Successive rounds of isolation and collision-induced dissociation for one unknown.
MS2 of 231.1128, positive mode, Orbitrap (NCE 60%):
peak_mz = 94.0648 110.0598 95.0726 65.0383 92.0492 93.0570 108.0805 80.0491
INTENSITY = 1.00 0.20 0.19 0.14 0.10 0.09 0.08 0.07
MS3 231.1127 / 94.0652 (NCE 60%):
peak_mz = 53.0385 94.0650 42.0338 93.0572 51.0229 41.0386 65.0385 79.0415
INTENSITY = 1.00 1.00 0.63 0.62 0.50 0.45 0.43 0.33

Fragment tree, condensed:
C13H15N2O2+, minus C7H7NO2 gives C6H8N+
- What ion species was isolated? [M+H]+
- Identify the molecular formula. C13H14N2O2
- Compound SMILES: Cc1cc(C(=O)O)c(C)n1Cc1ccccn1
- What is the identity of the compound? 2,5-dimethyl-1-(pyridin-2-ylmethyl)-1H-pyrrole-3-carboxylic acid
